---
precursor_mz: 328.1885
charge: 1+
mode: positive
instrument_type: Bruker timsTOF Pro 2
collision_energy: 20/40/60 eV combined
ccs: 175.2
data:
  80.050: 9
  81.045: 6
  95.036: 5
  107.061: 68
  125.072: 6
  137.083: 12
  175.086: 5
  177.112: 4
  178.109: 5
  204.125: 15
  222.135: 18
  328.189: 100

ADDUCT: [M+H]+
FORMULA: C16H21N7O
SMILES: CCCc1cc(N2CCOC(Cn3cccn3)C2)n2ncnc2n1
